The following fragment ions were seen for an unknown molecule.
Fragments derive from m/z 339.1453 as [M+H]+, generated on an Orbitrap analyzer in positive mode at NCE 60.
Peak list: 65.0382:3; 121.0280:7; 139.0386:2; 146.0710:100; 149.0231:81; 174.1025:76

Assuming [M+H]+, what neutral mass results? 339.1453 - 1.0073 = 338.1380 Da.
Formula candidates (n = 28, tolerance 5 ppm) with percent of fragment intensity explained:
C18H18N4O3 +0.4 ppm, 100%
C16H20F2N4S +1.0 ppm, 98%
C13H19ClN8O +2.9 ppm, 100%
C15H19FN4O4 -3.0 ppm, 100%
C12H19N8O2P +3.4 ppm, 70%
Result: C18H18N4O3 (+0.4 ppm, RDBE 12). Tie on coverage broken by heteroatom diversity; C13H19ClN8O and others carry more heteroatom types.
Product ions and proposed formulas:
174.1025 C10H12N3+, loss of C8H7NO3
149.0231 C8H5O3+, loss of C10H14N4
146.0710 C8H8N3+, loss of C10H11NO3
121.0280 C7H5O2+, loss of C11H14N4O
65.0382 C5H5+, loss of C13H14N4O3
Identification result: N-(2-{3-ETHYL-3H-IMIDAZO[4,5-B]PYRIDIN-2-YL}ETHYL)-2H-1,3-BENZODIOXOLE-5-CARBOXAMIDE (C18H18N4O3) with SMILES CCn1c(CCNC(=O)c2ccc3c(c2)OCO3)nc2cccnc21.
